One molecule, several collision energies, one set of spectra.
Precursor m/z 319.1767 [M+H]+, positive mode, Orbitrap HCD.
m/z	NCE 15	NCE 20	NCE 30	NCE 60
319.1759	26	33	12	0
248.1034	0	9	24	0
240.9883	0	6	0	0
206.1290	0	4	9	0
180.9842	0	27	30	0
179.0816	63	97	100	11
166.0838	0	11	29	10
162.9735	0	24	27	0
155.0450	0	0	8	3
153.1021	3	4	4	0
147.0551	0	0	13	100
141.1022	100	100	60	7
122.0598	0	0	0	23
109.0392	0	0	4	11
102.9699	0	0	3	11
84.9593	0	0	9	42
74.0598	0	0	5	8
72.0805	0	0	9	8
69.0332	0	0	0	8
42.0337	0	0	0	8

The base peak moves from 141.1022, C7H13N2O+, at the lowest energy to 147.0551, C8H7N2O+, at the highest.
- Identify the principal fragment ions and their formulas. 248.1034 C12H14N3O3+; 179.0816 C9H11N2O2+; 147.0551 C8H7N2O+; 141.1022 C7H13N2O+; 122.0598 C7H8NO+; 109.0392 C5H5N2O+
- Which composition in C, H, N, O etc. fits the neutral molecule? C16H22N4O3
- Which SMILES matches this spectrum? COCCc1ccnc(NC(=O)N2CC(NC(=O)C3CC3)C2)c1
